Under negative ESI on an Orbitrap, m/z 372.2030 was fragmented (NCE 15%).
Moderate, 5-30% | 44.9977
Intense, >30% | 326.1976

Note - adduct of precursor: [M+HCOO]-. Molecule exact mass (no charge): 327.2059. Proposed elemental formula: C18H25N5O. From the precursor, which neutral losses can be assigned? CH2O2 (formic acid from the adduct) to 326.1976. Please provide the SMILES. O=C(CCCc1ccccc1)NCc1nnnn1C1CCCCC1.
